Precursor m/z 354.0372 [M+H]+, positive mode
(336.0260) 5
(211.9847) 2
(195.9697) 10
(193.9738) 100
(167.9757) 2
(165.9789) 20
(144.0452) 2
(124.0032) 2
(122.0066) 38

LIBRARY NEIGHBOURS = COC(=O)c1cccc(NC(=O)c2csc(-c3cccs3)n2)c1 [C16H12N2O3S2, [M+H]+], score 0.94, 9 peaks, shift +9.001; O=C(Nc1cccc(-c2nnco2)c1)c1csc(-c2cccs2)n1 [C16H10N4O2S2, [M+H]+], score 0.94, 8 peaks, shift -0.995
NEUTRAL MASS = 353.0293
FORMULA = C17H11N3O2S2
FRAGMENTS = 336.0260 C17H10N3OS2+; 193.9738 C8H4NOS2+; 165.9789 C7H4NS2+
SMILES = C(=O)(Nc1cccc(-c2ncco2)c1)c1csc(-c2cccs2)n1
INSTRUMENT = Bruker timsTOF Pro 2
COLLISION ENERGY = 40 eV
CCS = 187.3
